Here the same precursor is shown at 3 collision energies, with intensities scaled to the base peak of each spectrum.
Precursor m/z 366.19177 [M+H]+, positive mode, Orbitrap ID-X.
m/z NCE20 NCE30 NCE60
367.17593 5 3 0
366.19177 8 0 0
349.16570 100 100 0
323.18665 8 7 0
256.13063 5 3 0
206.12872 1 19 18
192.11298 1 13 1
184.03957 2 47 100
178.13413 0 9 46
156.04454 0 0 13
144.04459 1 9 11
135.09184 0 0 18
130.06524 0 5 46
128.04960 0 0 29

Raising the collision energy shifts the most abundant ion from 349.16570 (C20H21N4O2+) to 184.03957 (C11H6NO2+).
Fragments: 349.16570 C20H21N4O2+, 206.12872 C11H16N3O+, 192.11298 C10H14N3O+, 184.03957 C11H6NO2+, 178.13413 C10H16N3+, 156.04454 C10H6NO+, 144.04459 C9H6NO+, 135.09184 C8H11N2+
Formula: C20H23N5O2
Smiles: Cc1cc(C2CCCN(C(=O)Cn3cc(C(N)=O)c4ccccc43)C2)n[nH]1
